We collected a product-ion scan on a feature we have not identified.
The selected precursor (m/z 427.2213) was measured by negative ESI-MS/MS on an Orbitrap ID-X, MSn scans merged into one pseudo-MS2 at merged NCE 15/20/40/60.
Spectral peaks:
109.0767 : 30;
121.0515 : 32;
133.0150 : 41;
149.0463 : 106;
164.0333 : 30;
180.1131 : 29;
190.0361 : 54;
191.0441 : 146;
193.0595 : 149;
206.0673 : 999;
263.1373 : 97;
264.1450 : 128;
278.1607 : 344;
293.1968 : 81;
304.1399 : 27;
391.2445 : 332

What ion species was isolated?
[M+Cl]-
Which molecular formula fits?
C19H32N6O3
Structure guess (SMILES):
O=C(Cn1c(NCCC(C)C)nc2c1c(=O)n(C)c(=O)n2C)NCCC(C)C
